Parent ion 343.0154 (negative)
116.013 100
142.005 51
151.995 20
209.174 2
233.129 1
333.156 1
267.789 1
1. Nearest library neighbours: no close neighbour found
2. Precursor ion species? [M-H]-
3. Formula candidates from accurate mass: C9H11F3N4O3S2 (+0.6 ppm), C13H13ClN2O5S (-2.0 ppm), C13H9N6O2PS (-5.4 ppm), C10H12Cl2F2N4O3 (-8.1 ppm), C11H16Cl2FN2O3P (-9.6 ppm); 139 CHNOPSFCl formulas within 10 ppm
4. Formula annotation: C13H13ClN2O5S
5. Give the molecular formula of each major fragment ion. 142.005 C6H5ClNO-, 116.013 C7H2NO-
6. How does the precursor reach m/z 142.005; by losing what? C7H7NO4S
7. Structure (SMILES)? CNS(=O)(=O)c1cc(C(=O)Nc2ccc(Cl)cc2O)c(C)o1
8. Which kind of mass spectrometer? Bruker timsTOF Pro 2
9. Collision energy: 60 eV
10. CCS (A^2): 194.7
